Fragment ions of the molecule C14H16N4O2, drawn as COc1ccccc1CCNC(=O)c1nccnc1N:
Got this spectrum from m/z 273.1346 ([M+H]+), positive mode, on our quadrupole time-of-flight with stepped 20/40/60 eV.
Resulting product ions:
Mass	Height [%]	label
67.029	6
77.039	21	C6H5+
79.054	21	C6H7+
91.055	5	C7H7+
94.040	26	C4H4N3+
96.056	3	C4H6N3+
103.055	18	C8H7+
105.070	39	C8H9+
120.058	8	C6H6N3+
122.036	5	C5H4N3O+
135.081	100	C9H11O+
273.135	40	C14H17N4O2+
Ion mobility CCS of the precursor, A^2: 166.5
